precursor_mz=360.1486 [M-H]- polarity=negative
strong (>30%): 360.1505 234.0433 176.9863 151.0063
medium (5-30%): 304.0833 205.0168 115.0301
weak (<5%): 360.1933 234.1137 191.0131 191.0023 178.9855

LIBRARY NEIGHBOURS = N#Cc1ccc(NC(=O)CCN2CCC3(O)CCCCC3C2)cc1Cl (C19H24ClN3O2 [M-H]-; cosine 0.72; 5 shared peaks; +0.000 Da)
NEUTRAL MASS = 361.1557
FORMULA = C19H24ClN3O2
PRECURSOR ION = C19H23ClN3O2-
FRAGMENTS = 234.0433 C11H9ClN3O-, 176.9863 C8H2ClN2O-, 151.0063 C7H4ClN2-
NAME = N-(3-chloro-4-cyanophenyl)-3-[3,3-dimethyl-2-(oxolan-2-yl)azetidin-1-yl]propanamide
SMILES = CC1(C)CN(CCC(=O)Nc2ccc(C#N)c(Cl)c2)C1C1CCCO1
INSTRUMENT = Bruker timsTOF Pro 2
COLLISION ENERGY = 40 eV
CCS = 211.2
